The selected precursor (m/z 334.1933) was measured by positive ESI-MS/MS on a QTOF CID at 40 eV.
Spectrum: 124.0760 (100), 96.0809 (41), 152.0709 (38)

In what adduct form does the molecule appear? [M+H]+. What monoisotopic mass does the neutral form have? 333.1853. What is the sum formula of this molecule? C18H24FN3O2. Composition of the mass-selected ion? C18H25FN3O2+. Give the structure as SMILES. CCCc1nc(C)c(C(=O)NCC(c2cccc(F)c2)N(C)C)o1.
